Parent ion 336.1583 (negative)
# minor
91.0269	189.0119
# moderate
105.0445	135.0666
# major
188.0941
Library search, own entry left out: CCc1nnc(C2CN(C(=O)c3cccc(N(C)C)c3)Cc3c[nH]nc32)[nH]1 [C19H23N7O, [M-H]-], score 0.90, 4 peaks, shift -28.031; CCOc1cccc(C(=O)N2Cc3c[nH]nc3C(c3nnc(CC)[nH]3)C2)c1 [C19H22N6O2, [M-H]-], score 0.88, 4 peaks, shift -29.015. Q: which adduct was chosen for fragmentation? [M-H]-. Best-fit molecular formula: C17H19N7O. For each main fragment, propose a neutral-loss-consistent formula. 188.0941 C9H10N5-; 135.0666 C6H7N4-; 105.0445 C6H5N2-. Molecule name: 5-[7-(5-ethyl-4H-1,2,4-triazol-3-yl)-2H,4H,5H,6H,7H-pyrazolo[4,3-c]pyridine-5-carbonyl]-2-methylpyridine. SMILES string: CCc1nnc(C2CN(C(=O)c3ccc(C)nc3)Cc3c[nH]nc32)[nH]1. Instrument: Bruker timsTOF Pro 2. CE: 40 eV. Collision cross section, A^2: 192.1.
